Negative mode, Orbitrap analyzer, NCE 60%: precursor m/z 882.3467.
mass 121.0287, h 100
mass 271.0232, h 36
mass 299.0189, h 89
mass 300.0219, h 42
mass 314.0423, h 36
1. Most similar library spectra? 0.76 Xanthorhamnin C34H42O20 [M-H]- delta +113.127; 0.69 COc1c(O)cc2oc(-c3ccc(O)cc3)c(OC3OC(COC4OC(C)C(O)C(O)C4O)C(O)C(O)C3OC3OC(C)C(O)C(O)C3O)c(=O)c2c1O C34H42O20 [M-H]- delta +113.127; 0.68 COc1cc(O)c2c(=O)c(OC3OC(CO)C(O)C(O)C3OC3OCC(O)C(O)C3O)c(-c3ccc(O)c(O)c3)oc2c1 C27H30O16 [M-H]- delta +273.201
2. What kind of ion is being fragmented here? [M+Cl]-
3. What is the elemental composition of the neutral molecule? C46H57NO14
4. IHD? 19
5. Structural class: Prenol lipids
6. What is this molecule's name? Taxol C
7. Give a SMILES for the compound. CCCCCC(=O)NC(c1ccccc1)C(O)C(=O)OC1CC2(O)C(OC(=O)c3ccccc3)C3C4(OC(C)=O)COC4CC(O)C3(C)C(=O)C(OC(C)=O)C(=C1C)C2(C)C
